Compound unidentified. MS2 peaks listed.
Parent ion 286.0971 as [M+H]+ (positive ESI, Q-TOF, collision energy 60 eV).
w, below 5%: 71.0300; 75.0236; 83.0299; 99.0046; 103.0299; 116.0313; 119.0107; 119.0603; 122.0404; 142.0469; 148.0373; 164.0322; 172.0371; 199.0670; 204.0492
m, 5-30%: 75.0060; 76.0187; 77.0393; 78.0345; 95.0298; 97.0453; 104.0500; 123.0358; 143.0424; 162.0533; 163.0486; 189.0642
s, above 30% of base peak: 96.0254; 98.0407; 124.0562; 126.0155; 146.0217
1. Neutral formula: C13H11F4N3
2. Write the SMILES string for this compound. CC(Nc1ccc(C(F)(F)F)cn1)c1cncc(F)c1
3. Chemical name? N-[1-(5-fluoropyridin-3-yl)ethyl]-5-(trifluoromethyl)pyridin-2-amine
